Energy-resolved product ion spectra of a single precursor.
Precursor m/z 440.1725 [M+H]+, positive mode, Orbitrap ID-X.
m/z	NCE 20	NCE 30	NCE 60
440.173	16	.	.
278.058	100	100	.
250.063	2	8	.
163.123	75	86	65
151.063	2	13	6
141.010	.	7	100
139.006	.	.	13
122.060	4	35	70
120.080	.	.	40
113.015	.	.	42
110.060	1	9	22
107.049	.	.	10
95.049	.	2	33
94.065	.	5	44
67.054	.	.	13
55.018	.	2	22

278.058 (C14H13ClNO3+) rules the low-energy spectrum, and 141.010 (C7H6ClO+) rules the high-energy one.
fragments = 278.058 C14H13ClNO3+, 163.123 C10H15N2+, 141.010 C7H6ClO+, 122.060 C7H8NO+, 120.080 C8H10N+, 113.015 C6H6Cl+, 110.060 C6H8NO+, 107.049 C7H7O+
formula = C24H26ClN3O3
smiles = O=C(COc1ccc(Cl)cc1)NCC(c1ccco1)N1CCN(c2ccccc2)CC1
